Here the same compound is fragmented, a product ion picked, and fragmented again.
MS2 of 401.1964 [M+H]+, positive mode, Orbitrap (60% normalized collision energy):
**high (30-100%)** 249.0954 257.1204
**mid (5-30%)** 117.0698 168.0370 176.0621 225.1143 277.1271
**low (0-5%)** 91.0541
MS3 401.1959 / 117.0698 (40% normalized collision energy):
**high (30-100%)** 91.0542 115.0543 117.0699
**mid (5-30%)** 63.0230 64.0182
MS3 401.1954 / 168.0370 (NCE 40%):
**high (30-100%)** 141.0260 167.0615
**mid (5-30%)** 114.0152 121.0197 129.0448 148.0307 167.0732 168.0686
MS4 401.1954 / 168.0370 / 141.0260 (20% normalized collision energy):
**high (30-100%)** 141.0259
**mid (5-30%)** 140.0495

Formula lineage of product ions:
C22H24F3N4+, minus C13H15F3N4 gives C9H9+
C22H24F3N4+, minus C15H20FN gives C7H4F2N3+, minus CHN gives C6H3F2N2+
Formula	C22H23F3N4
Smiles	FC(F)(F)c1c(N2CCC(c3ccccc3)CC2)ccn2c(CC3CC3)nnc12
